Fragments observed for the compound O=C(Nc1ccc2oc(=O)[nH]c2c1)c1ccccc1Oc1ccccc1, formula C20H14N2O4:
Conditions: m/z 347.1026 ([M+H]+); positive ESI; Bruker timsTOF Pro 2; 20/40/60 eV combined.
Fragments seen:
77.0389 (3) = C6H5+;
115.0547 (8);
141.0705 (11) = C11H9+;
168.0573 (2) = C12H8O+;
197.0607 (100) = C13H9O2+;
347.1037 (25) = C20H15N2O4+
CCS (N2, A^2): 187.8
